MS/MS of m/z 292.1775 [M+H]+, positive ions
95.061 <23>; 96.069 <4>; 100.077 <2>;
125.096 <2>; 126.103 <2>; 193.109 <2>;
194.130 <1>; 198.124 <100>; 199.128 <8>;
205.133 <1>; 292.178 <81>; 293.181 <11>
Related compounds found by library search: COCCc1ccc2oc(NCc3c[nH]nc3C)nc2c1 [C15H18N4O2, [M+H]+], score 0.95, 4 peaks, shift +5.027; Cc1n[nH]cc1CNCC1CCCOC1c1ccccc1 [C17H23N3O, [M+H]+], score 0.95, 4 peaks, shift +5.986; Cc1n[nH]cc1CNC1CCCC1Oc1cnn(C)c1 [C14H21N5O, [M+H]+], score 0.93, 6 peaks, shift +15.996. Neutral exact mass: 291.1695. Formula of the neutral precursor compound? C14H21N5O2. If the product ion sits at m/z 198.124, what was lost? C5H6N2. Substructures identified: tertiary amine; pyrazole. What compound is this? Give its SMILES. Cc1c[nH]nc1CN(C)C1COCC1Oc1cnn(C)c1. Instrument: Bruker timsTOF Pro 2. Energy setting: 20 eV. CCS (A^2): 169.4.
